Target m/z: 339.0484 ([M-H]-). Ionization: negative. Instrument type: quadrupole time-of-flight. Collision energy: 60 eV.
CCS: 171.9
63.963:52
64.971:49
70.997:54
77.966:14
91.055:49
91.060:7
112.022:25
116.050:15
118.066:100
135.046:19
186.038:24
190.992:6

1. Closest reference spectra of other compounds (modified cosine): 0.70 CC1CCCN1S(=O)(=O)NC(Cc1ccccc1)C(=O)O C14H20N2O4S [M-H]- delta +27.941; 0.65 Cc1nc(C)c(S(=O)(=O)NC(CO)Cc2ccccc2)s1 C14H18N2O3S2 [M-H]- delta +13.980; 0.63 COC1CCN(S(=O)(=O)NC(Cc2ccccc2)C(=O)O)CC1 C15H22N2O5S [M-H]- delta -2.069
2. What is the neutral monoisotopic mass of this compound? 340.0551
3. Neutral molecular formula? C14H16N2O4S2
4. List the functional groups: carboxylic acid, sulfonamide, benzene ring, thiazole
5. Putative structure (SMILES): c1(CCNS(=O)(=O)c2sc(C)nc2C)ccc(C(=O)O)cc1
